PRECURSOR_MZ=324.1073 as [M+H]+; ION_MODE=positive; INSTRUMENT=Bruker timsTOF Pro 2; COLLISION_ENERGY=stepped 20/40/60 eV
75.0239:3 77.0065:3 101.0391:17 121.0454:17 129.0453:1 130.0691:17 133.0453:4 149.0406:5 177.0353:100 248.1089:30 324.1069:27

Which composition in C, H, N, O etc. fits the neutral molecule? C16H18FNO3S
Annotated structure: Cc1c(C(=O)N2CCS(=O)C(C)(C)C2)oc2ccc(F)cc12
